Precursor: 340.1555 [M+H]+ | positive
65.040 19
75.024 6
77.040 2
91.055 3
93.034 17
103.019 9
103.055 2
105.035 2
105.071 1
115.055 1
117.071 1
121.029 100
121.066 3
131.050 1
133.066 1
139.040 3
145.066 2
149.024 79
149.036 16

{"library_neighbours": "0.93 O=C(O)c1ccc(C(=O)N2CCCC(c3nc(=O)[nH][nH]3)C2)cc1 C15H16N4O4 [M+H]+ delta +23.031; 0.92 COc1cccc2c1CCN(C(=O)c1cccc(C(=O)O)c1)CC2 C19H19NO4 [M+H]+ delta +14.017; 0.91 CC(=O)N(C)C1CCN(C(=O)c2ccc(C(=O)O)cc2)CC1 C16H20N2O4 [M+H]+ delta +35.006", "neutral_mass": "339.1471", "candidate_formulas": "C20H21NO4 (+3.4 ppm), C15H22ClN5O2 (+6.0 ppm), C17H25NO4S (-6.5 ppm), C7H21ClF3N9O (-8.1 ppm); 47 CHNOPSFCl formulas within 10 ppm", "formula": "C20H21NO4", "fragments": "149.024 C8H5O3+; 121.029 C7H5O2+; 65.040 C5H5+", "smiles": "C1CC(c2cccc(OC)c2)CCN1C(=O)c1ccc(C(=O)O)cc1", "instrument": "Bruker timsTOF Pro 2", "collision_energy": "60 eV", "ccs": "189.2"}
